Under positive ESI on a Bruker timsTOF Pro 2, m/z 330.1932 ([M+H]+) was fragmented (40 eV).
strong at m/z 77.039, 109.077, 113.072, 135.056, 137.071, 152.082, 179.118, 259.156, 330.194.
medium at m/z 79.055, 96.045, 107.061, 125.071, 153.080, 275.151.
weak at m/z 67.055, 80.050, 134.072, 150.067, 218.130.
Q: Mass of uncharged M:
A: 329.1852
Q: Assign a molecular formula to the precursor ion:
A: C17H24N5O2+
Q: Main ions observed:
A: 179.118 C10H15N2O+, 152.082 C7H10N3O+, 137.071 C7H9N2O+, 135.056 C7H7N2O+, 113.072 C5H9N2O+, 109.077 C6H9N2+, 107.061 C6H7N2+, 77.039 C6H5+
Q: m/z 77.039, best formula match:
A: C6H5+
Q: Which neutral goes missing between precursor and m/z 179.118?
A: C7H9N3O
Q: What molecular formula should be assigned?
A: C17H23N5O2
Q: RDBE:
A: 9
Q: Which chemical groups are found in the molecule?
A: amide
Q: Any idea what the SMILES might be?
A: CCc1nnc(CC2CCC(NC(=O)c3cc(C)nnc3C)C2)o1
Q: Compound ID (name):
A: N-[(1S,3R)-3-[(5-ethyl-1,3,4-oxadiazol-2-yl)methyl]cyclopentyl]-3,6-dimethylpyridazine-4-carboxamide
